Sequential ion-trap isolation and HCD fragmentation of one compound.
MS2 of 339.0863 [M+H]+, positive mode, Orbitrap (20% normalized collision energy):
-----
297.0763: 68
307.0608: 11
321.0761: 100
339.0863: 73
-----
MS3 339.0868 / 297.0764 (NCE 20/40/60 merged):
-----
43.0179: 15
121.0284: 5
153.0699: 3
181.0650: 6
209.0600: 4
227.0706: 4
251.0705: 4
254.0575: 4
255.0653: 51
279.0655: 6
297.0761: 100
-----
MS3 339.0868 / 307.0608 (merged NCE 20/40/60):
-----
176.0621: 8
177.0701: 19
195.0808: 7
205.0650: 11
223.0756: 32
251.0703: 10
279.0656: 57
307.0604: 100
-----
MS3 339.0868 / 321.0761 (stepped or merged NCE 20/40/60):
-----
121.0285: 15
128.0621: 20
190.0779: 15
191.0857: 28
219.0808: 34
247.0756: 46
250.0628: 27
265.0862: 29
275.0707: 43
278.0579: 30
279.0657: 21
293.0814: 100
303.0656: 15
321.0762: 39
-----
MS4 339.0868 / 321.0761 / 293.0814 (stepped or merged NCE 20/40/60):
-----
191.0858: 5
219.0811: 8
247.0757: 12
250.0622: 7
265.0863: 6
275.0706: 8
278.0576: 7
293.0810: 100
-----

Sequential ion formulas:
C19H15O6+, minus C2H2O gives C17H13O5+
C19H15O6+, minus CH4O gives C18H11O5+
C19H15O6+, minus H2O gives C19H13O5+, minus CO gives C18H13O4+
State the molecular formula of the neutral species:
C19H14O6
Please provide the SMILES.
CC1(O)CC(=O)c2c(cc(O)c3c2C(=O)c2cccc(O)c2C3=O)C1
Which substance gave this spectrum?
Rabelomycin
